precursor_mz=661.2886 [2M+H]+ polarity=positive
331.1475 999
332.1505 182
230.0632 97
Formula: C18H22N2O2S
Smiles: c12c(sc(-n3cccc3)c1C(=O)N1CCC(O)CC1)CCCC2
Name: 1-[2-(1H-pyrrol-1-yl)-4,5,6,7-tetrahydro-1-benzothiophene-3-carbonyl]piperidin-4-ol
Instrument: Bruker timsTOF Pro 2
Collision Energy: 20 eV
Ccs: 247.2
